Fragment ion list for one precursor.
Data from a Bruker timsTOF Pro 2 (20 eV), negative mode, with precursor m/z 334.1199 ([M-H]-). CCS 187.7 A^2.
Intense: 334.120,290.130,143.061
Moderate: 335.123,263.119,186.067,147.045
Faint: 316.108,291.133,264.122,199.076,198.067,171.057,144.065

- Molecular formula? C19H17N3O3
- Candidate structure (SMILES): O=C(NC(Cc1ccccc1)C(=O)O)c1cnn(-c2ccccc2)c1
